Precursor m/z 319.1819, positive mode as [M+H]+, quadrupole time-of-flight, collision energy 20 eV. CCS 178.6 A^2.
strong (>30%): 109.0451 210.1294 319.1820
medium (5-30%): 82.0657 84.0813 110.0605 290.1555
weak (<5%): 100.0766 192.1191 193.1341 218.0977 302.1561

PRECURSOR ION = C18H24FN2O2+
DIAGNOSTIC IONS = 109.0451 = fluorobenzyl, 84.0813 = tetrahydropyridinium (piperidine type)
FORMULA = C18H23FN2O2
GROUPS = amide, secondary amine, benzene ring, piperidine, pyrrolidine, aryl fluoride
SMILES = O=C(C1C2CNCC21)N1CCC(OCc2ccc(F)cc2)CC1
